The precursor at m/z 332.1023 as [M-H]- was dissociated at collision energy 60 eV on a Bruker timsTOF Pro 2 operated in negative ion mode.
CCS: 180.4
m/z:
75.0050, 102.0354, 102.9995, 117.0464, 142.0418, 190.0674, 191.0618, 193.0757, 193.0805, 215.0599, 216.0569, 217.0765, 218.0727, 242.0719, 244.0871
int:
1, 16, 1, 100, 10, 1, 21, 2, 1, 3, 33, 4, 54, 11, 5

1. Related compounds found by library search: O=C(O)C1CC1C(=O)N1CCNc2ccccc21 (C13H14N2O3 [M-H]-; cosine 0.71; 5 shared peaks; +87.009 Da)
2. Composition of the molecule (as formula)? C17H14F3N3O
3. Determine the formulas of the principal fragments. 244.0871 C16H10N3-, 218.0727 C14H8N3-, 216.0569 C14H6N3-, 191.0618 C13H7N2-, 102.0354 C7H4N-
4. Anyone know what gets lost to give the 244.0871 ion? CH3F3O
5. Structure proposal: O=C(CCC(F)(F)F)Nc1ccc(-n2ncc3ccccc32)cc1
